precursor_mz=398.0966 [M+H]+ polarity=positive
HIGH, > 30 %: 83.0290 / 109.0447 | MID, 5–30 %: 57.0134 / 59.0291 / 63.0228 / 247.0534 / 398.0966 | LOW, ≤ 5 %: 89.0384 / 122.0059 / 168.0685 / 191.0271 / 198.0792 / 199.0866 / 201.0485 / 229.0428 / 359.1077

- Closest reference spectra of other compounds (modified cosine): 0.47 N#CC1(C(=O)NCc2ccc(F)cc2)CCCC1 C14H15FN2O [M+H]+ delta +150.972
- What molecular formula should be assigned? C20H16FN3O3S
- What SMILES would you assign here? c1ccc(F)c(CN2C(=O)N(c3ccc(C)cc3)c3ncccc3S2(=O)=O)c1
- Compound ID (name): 2-(2-FLUOROBENZYL)-4-(4-METHYLPHENYL)-2H-PYRIDO[2,3-E][1,2,4]THIADIAZIN-3(4H)-ONE 1,1-DIOXIDE
- Instrument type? Orbitrap ID-X, MSn scans merged into one pseudo-MS2
- CE: merged NCE 20/30/40/60
